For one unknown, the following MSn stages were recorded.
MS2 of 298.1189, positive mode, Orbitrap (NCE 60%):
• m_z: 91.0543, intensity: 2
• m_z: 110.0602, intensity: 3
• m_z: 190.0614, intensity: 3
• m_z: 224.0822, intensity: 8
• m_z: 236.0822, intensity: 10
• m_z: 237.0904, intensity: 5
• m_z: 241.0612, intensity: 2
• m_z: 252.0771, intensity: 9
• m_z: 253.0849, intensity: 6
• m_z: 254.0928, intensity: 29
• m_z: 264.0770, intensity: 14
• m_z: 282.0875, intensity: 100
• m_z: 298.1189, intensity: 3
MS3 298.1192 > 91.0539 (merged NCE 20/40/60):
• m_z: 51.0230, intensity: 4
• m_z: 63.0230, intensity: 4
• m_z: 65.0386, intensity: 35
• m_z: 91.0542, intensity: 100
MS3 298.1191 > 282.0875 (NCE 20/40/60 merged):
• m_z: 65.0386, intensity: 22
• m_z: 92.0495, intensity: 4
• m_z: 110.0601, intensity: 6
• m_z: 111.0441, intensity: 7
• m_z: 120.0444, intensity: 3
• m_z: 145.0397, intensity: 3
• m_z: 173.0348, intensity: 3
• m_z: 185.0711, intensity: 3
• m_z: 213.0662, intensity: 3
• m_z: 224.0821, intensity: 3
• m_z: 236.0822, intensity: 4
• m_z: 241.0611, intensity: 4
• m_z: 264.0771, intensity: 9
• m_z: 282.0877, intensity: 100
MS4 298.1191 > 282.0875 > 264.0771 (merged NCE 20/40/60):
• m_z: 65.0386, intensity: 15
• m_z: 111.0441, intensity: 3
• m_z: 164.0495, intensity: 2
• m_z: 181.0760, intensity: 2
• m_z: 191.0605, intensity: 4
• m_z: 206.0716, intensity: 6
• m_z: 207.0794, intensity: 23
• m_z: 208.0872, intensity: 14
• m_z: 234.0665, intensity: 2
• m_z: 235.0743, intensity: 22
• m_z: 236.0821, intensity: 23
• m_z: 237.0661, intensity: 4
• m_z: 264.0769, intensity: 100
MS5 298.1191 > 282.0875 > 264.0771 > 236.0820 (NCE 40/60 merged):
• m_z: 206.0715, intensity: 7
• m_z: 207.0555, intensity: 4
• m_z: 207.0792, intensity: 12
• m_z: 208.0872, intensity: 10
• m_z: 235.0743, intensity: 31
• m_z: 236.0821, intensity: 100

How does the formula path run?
C16H16N3O3+ -(CH4)-> C15H12N3O3+ -(H2O)-> C15H10N3O2+ -(CO)-> C14H10N3O+
Adduct	[M+H]+
Formula	C16H15N3O3
Class	Diazanaphthalenes / Benzodiazines
Smiles	COc1cc2ncnc(Nc3cccc(O)c3)c2cc1OC
Name	whi-p180
